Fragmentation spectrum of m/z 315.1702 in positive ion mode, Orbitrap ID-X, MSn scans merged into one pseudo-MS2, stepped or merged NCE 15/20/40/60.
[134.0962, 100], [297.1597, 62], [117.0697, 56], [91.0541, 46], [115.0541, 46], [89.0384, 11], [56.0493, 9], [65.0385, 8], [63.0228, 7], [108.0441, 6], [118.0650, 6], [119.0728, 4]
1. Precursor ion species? [M+H]+
2. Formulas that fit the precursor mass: C18H22N2O3 (-0.4 ppm), C12H23N6O2P (+2.9 ppm), C11H28ClN4O2P (-2.9 ppm); 17 CHNOPSFCl formulas within 5 ppm
3. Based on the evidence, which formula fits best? C18H22N2O3
4. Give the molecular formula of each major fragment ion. 297.1597 C18H21N2O2+, 134.0962 C9H12N+, 117.0697 C9H9+, 115.0541 C9H7+, 91.0541 C7H7+, 89.0384 C7H5+, 65.0385 C5H5+, 56.0493 C3H6N+
5. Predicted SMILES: CCOc1ccc(NC(=O)NCC(C)(O)c2ccccc2)cc1
